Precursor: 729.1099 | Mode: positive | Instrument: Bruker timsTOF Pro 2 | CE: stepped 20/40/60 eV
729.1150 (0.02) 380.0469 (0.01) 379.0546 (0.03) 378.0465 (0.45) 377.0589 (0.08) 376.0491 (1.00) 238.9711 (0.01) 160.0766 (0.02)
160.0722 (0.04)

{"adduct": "[2M+Na]+", "neutral_mass": "353.0601", "formula": "C15H16ClN3O3S", "fragments": "376.0491 C15H16ClN3NaO3S+", "groups": "lactam, nitrile, sulfonamide, benzene ring, aryl chloride", "smiles": "c1(S(=O)(=O)NC2CCC(=O)NC23CCC3)cccc(Cl)c1C#N"}
